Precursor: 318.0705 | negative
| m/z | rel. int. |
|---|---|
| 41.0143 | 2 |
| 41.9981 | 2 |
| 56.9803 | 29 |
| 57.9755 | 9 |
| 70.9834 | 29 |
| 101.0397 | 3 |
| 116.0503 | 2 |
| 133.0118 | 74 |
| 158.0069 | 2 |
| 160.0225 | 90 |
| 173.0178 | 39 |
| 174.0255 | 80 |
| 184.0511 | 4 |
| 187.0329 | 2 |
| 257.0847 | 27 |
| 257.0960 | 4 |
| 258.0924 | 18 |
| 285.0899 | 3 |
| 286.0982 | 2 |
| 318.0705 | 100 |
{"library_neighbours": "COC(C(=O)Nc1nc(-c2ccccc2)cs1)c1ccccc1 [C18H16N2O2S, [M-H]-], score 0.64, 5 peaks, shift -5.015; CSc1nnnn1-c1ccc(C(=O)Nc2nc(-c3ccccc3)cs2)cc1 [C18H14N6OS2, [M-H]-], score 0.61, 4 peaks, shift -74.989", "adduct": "[M-H]-", "formula": "C18H13N3OS", "fragments": "160.0225 C9H6NS-", "groups": "benzene ring; pyrazole; thiazole", "smiles": "O=c1cc(-c2ccccc2)[nH]n1-c1nc(-c2ccccc2)cs1", "instrument": "Orbitrap ID-X, MSn scans merged into one pseudo-MS2", "collision_energy": "stepped or merged NCE 20/40/60"}
